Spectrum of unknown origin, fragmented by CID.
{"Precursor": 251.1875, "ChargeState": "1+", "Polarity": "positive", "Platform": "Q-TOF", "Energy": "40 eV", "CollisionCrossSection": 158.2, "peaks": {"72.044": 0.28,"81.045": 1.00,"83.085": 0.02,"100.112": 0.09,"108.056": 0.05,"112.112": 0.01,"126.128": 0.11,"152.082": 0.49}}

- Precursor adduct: [M+H]+
- what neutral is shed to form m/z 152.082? C6H13N
- Chemical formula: C13H22N4O
- Rings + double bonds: 5
- Can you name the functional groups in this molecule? amide, tertiary amine, piperidine, pyrazole
- Compound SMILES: CC1CCCN(CCNC(=O)Cn2cccn2)C1
